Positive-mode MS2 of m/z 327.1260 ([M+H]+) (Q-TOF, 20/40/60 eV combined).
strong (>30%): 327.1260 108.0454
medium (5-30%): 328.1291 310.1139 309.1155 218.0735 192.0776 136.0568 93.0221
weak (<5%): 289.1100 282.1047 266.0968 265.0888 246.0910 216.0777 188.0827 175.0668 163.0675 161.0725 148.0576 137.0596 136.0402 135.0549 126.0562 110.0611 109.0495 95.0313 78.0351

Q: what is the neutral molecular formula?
C17H15FN4O2
Any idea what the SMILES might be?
COc1ccnc(C(=O)Nc2cnn(-c3ccccc3F)c2C)c1
